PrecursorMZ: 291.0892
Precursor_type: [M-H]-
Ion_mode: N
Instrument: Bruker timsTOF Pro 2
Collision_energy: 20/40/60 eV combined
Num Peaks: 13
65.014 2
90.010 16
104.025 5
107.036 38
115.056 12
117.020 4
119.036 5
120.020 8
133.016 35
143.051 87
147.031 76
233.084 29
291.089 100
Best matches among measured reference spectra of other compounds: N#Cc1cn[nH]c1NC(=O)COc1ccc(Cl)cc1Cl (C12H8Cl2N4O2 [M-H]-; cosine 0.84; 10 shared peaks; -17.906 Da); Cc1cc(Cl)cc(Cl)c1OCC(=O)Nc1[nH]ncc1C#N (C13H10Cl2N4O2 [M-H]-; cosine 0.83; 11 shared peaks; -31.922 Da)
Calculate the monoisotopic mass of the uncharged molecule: 292.0960
Formulas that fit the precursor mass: C16H12N4O2 (+1.5 ppm), C12H17FO7 (+2.2 ppm), C8H17ClN8S (-7.1 ppm), C11H20F4S2 (+7.6 ppm), C8H19ClF2N4OS (+9.8 ppm); 42 CHNOPSFCl formulas within 10 ppm
Identify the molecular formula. C16H12N4O2
Groups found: amide, nitrile, benzene ring, pyrazole
Structure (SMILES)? c12ccccc1cc(OCC(=O)Nc1[nH]ncc1C#N)cc2
Name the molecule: N-(4-cyano-1H-pyrazol-5-yl)-2-(naphthalen-2-yloxy)acetamide
